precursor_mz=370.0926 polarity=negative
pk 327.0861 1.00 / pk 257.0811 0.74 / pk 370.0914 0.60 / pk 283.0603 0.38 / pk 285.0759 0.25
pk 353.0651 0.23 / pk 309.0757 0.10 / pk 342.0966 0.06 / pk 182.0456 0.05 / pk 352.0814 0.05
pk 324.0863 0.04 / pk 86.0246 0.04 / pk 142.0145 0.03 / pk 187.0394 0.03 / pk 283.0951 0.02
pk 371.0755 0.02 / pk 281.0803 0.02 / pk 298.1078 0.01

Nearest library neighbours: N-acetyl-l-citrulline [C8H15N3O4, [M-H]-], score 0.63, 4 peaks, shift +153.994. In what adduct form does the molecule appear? [M-H]-. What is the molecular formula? C19H17NO7. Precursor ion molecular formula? C19H16NO7-. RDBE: 12. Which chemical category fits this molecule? Phenylpropanoids and polyketides > Tetracyclines. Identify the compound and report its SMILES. OC1=C(C(N)=O)C(=O)CC2CC3Cc4cccc(O)c4C(O)=C3C(=O)C12O. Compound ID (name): Incyclinide. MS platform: Orbitrap ID-X. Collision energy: NCE 20.
